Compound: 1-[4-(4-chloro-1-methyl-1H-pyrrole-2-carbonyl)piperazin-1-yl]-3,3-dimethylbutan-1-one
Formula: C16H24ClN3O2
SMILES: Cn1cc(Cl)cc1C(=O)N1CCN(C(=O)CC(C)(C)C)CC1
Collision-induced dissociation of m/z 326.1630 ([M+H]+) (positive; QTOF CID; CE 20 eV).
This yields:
abundant at m/z 142.006, 228.090.
less abundant at m/z 99.080, 113.071, 211.145, 326.162.
Ion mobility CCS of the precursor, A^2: 184.1
